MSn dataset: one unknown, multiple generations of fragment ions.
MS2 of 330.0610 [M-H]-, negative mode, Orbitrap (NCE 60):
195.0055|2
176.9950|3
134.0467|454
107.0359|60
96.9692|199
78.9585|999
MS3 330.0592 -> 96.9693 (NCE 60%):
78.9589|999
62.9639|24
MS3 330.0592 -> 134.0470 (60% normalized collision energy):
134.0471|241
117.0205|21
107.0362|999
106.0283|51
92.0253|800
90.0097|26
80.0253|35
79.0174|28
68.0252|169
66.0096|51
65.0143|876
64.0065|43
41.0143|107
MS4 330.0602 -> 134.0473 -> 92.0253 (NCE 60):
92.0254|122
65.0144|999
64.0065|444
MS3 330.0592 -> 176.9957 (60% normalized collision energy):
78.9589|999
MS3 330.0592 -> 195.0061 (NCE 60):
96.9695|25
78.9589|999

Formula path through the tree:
C10H13N5O6P- -(C10H11N5O2)-> H2O4P-
C10H13N5O6P- -(C5H9O6P)-> C5H4N5- -(CH2N2)-> C4H2N3-
C10H13N5O6P- -(C5H7N5O)-> C5H6O5P-
C10H13N5O6P- -(C5H5N5)-> C5H8O6P-
FORMULA: C10H14N5O6P
CLASS: Purine deoxyribonucleotides
SMILES: Nc1ncnc2c1ncn2C1CC(O)C(COP(=O)(O)O)O1
MAIN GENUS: Homo
